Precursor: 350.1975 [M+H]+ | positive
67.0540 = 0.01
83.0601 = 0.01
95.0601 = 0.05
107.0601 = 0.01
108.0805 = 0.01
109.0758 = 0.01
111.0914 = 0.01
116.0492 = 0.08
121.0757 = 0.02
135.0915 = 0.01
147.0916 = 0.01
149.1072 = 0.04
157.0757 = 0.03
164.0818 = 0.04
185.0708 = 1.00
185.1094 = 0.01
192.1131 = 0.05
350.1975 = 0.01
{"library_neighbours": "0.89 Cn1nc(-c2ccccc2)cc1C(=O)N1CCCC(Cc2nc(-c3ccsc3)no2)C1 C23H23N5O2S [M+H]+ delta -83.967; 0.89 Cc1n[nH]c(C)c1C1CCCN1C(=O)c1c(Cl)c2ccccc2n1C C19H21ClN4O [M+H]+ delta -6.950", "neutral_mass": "349.1903", "formula": "C20H23N5O", "fragments": "192.1131 C10H14N3O+; 185.0708 C11H9N2O+; 164.0818 C8H10N3O+; 149.1072 C9H13N2+; 116.0492 C8H6N+; 95.0601 C5H7N2+", "smiles": "c1cnn(C)c1C1CCN(C(=O)c2cc(-c3ccccc3)nn2C)CC1", "instrument": "Orbitrap ID-X", "collision_energy": "NCE 45"}
